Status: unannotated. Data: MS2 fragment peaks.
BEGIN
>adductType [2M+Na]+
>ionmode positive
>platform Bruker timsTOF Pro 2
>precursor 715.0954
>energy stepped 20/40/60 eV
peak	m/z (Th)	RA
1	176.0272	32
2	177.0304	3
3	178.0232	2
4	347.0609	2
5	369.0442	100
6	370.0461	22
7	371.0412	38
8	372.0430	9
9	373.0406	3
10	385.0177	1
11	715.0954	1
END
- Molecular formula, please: C17H15ClN2O2S
- Structure, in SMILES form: c1(C)ccc(S(=O)Cc2noc(-c3ccc(Cl)cc3)n2)cc1C
